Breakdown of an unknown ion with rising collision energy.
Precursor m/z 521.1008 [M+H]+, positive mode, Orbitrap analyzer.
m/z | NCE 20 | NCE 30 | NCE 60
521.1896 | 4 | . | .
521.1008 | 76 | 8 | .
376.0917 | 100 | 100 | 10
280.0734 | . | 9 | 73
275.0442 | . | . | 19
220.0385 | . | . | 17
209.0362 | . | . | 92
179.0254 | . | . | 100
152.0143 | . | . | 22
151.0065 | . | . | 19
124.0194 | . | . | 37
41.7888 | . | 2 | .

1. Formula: C21H18ClF5N4O4
2. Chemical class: Benzene and substituted derivatives / Anilides
3. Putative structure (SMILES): CCn1c(CO)nn(-c2cc(OC(C)C(F)(F)F)c(C(=O)Nc3c(F)cccc3Cl)cc2F)c1=O
